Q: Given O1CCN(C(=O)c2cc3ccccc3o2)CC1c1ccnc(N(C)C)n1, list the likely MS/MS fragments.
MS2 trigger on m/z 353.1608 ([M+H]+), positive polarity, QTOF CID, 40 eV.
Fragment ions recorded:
ions <- data.frame(peak_mz = c(89.039, 124.087, 136.088, 138.103, 144.045, 145.029, 164.083, 166.098, 188.072, 282.125),
  int = c(0.05, 0.03, 0.02, 0.04, 0.11, 1.00, 0.05, 0.29, 0.43, 0.03),
  annotation = c("C7H5+", "C6H10N3+", "C7H10N3+", "C7H12N3+", "C9H6NO+", "C9H5O2+", "C8H10N3O+", "C8H12N3O+", "C11H10NO2+", "C16H16N3O2+"))
CCS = 187.7
